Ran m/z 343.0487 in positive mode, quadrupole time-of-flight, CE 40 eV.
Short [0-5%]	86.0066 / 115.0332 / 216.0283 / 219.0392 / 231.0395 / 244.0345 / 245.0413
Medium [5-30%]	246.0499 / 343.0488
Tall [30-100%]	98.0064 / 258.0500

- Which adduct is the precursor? [M+H]+
- Mass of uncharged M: 342.0409
- Formulas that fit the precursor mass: C16H11FN4S2 (+1.5 ppm), C7H17ClF2N4O3S2 (+4.6 ppm), C15H10ClF3N2O2 (+9.2 ppm); 129 CHNOPSFCl formulas within 10 ppm
- Which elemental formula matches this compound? C16H11FN4S2
- Resolved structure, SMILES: n1cnc2scc(-c3ccc(F)cc3)c2c1NCc1nccs1
